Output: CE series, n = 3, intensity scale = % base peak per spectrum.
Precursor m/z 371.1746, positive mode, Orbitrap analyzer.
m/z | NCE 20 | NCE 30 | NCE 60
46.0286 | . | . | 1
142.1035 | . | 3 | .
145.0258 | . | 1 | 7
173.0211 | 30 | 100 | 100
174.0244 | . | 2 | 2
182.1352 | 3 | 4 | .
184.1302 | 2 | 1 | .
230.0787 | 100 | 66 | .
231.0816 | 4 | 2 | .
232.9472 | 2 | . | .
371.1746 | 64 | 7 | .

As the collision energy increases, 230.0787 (C11H11F3NO+) gives way to 173.0211 (C8H4F3O+) as the dominant ion.
Adduct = [M+H-H2O]+
Formula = C17H24BF3N2O4
Smiles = CC(C)CC(NC(=O)C(C)(C)NC(=O)c1ccccc1C(F)(F)F)B(O)O
